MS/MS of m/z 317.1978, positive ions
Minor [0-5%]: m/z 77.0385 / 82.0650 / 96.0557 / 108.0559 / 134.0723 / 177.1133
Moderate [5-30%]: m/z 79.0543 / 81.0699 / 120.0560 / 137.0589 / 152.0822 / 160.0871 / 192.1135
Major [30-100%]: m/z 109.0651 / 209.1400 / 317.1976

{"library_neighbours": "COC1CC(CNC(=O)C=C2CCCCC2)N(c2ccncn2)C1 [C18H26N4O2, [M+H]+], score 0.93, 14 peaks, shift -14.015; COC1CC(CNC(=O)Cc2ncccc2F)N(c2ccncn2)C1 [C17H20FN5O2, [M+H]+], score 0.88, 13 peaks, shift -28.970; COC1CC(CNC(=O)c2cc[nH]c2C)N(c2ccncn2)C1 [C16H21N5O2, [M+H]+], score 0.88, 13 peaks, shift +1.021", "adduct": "[M+H]+", "neutral_mass": "316.1899", "candidate_formulas": "C8H26FN8O2P (+1.5 ppm), C17H24N4O2 (+1.9 ppm), C14H28N4O2S (-8.8 ppm); 18 CHNOPSFCl formulas within 10 ppm", "formula": "C17H24N4O2", "smiles": "COC1CC(CNC(=O)C=C2CCCC2)N(c2ccncn2)C1", "instrument": "Bruker timsTOF Pro 2", "collision_energy": "20/40/60 eV combined", "ccs": "183.7"}
